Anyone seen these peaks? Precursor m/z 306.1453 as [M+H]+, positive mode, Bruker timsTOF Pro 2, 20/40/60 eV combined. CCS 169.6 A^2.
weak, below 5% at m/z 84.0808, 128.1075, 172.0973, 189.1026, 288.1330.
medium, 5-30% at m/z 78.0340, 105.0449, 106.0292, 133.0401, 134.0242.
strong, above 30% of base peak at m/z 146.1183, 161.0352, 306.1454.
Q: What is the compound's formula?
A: C15H19N3O4
Q: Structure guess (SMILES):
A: CC1(C)CN(C(=O)c2cc(-c3ccoc3)n[nH]2)CC(CO)O1
